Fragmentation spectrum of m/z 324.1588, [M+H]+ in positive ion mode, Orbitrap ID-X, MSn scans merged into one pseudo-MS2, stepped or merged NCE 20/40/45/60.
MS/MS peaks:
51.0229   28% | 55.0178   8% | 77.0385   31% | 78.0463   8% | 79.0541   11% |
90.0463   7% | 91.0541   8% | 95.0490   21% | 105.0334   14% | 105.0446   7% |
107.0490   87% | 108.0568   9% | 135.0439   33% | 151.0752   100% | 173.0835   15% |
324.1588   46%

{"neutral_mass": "323.1521", "precursor_ion": "C20H22NO3+", "fragments": "151.0752 C9H11O2+; 135.0439 C8H7O2+; 107.0490 C7H7O+; 95.0490 C6H7O+; 77.0385 C6H5+", "diagnostic_ions": "107.0490 = hydroxybenzyl; 91.0541 = benzyl/tropylium; 77.0385 = phenyl", "formula": "C20H21NO3", "rdbe": "11", "groups": "methoxy, benzene ring, pyridine", "smiles": "c1cccc2c(=O)cc(CCc3ccc(OC)c(OC)c3)n(C)c12"}
